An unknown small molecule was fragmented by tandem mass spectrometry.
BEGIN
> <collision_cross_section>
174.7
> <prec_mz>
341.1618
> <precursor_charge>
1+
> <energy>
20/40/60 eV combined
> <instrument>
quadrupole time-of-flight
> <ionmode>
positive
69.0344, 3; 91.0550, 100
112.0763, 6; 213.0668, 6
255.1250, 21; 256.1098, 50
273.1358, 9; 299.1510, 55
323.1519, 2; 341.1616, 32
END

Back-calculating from [M+H]+, 341.1618 - 1.0073 yields a neutral mass of 340.1545 Da.
Filtering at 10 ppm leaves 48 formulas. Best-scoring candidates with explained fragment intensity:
C15H21FN4O4 -0.5 ppm, 100%
C11H20N10OS +0.9 ppm, 100%
C16H25N2O4P -2.0 ppm, 100%
C17H25ClN2O3 -2.5 ppm, 100%
C18H20N4O3 +2.9 ppm, 100%
Parsimony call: C18H20N4O3 (+2.9 ppm, RDBE 11) beats C15H21FN4O4, which covers the fragments equally but needs more heteroatom kinds.
The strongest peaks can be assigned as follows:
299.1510 C16H19N4O2+, loss of C2H2O
273.1358 C14H17N4O2+, loss of C4H4O
256.1098 C14H14N3O2+, loss of C4H7NO
255.1250 C14H15N4O+, loss of C4H6O2
213.0668 C12H9N2O2+, loss of C6H12N2O
112.0763 C6H10NO+, loss of C12H11N3O2
91.0550 C7H7+, loss of C11H14N4O3; benzyl/tropylium
69.0344 C4H5O+, loss of C14H16N4O2
Bond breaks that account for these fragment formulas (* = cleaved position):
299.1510 *NCCN(C(=O)c1ccc(=O)n(Cc2ccccc2)n1)C(*)C
273.1358 *NCCN(*)C(=O)c1ccc(=O)n(Cc2ccccc2)n1
213.0668 *C(=O)c1ccc(=O)n(Cc2ccccc2)n1
112.0763 *CCNC(=O)CC(*)C
Hence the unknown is CC1CC(=O)NCCN1C(=O)c1ccc(=O)n(Cc2ccccc2)n1, corresponding to C18H20N4O3.
